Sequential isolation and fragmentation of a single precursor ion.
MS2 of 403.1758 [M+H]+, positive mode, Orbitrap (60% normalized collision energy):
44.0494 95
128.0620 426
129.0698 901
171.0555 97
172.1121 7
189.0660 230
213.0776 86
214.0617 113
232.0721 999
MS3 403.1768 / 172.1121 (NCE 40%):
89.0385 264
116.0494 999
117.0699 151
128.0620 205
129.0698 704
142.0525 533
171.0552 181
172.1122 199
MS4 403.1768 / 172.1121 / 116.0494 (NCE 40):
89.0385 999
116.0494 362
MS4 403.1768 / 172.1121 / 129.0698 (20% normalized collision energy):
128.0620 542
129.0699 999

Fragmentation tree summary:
C23H23N4O3+, minus C11H9N3O3 gives C12H14N+, minus C4H8 gives C8H6N+
C23H23N4O3+, minus C11H9N3O3 gives C12H14N+, minus C2H5N gives C10H9+
{"formula": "C23H22N4O3", "smiles": "NC(=O)c1cc(C(=O)N2CCOC3(CCc4ccccc43)C2)nn1-c1ccccc1"}
